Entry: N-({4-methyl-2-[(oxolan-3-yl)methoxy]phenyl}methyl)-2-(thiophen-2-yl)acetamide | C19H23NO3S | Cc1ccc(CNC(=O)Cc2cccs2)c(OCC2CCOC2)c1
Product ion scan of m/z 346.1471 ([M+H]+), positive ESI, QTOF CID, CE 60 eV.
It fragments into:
- mz:79.055 int:0.346 = C6H7+
- mz:83.049 int:0.218 = C5H7O+
- mz:91.055 int:0.746 = C7H7+
- mz:105.070 int:0.738 = C8H9+
- mz:107.085 int:0.291 = C8H11+
- mz:115.054 int:0.219 = C9H7+
- mz:129.070 int:0.442 = C10H9+
- mz:133.102 int:0.255 = C10H13+
- mz:135.081 int:1.000 = C9H11O+
- mz:146.072 int:0.334 = C10H10O+
- mz:157.065 int:0.406 = C11H9O+
- mz:172.088 int:0.497 = C12H12O+
CCS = 180.0
